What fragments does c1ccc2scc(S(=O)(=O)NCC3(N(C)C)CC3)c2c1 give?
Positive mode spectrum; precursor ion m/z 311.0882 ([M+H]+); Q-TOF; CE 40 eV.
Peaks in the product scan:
70.0663 93
84.0816 6
96.0815 5
98.0971 100
113.1077 5
133.0113 12
149.0060 8
155.0862 22
